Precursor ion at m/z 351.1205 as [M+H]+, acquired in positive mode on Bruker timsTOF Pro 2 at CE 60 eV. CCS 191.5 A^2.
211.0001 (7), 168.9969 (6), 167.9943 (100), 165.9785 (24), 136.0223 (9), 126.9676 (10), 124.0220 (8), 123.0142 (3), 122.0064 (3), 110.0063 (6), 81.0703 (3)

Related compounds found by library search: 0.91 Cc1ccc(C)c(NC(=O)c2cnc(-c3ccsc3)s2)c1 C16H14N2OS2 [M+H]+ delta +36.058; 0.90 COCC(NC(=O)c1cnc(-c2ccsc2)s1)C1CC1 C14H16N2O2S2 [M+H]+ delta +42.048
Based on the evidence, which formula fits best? C17H22N2O2S2
Which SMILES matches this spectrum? O=C(NC(CCO)C1CCCCC1)c1cnc(-c2ccsc2)s1
